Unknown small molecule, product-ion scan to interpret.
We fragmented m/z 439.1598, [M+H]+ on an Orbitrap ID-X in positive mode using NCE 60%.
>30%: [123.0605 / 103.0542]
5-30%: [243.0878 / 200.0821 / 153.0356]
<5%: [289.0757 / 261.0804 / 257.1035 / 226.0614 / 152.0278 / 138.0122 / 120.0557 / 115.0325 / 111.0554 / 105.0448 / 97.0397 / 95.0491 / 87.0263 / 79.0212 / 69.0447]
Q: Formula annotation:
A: C23H23FN4O2S
Q: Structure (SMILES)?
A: CC(NC(=O)c1ccc(Oc2nccnc2N2CCSCC2)cc1)c1ccc(F)cc1
